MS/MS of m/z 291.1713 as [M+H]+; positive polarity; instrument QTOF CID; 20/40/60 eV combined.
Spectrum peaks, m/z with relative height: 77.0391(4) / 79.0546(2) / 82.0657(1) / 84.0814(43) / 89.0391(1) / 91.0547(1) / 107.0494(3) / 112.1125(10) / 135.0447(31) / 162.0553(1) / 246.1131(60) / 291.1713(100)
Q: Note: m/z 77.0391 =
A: C6H5+
Q: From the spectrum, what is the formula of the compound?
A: C16H22N2O3
Q: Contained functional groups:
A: carboxylic acid, amide, tertiary amine, benzene ring
Q: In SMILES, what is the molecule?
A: C1CCC1(CN(C)C)NC(=O)Cc1cccc(C(=O)O)c1
Q: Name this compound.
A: 3-[({1-[(dimethylamino)methyl]cyclobutyl}carbamoyl)methyl]benzoic acid
